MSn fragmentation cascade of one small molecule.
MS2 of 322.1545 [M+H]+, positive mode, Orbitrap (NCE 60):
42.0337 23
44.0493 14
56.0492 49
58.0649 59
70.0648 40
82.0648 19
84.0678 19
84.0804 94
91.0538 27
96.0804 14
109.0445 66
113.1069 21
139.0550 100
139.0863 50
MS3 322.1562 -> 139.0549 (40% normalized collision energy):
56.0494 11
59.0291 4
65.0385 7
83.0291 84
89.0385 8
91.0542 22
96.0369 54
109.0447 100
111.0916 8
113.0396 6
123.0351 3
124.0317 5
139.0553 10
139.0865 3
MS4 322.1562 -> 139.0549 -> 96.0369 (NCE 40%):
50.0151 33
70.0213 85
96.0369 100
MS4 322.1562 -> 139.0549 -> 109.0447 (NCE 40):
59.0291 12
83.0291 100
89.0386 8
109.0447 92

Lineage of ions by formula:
C16H21FN3O3+ -(C8H13N3O2)-> C8H8FO+ -(C2H3O)-> C6H5F+
C16H21FN3O3+ -(C8H13N3O2)-> C8H8FO+ -(CH2O)-> C7H6F+
{"formula": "C16H20FN3O3", "smiles": "COc1cc(F)cc(CNC(=O)N2CCN(C3CC3)C(=O)C2)c1"}
